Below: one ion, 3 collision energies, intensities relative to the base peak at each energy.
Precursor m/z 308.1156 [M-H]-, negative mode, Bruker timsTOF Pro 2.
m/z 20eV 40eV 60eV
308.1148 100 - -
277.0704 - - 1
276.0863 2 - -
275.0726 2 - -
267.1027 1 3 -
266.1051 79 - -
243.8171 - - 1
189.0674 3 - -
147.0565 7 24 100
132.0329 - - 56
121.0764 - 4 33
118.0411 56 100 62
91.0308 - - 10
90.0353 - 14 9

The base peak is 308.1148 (C16H14N5O2-) when the collision energy is low and 147.0565 (C8H7N2O-) when it is high.
FORMULA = C16H15N5O2
SMILES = CC(=O)Nc1ccc(C)cc1NC(=O)c1cnn2ncccc12
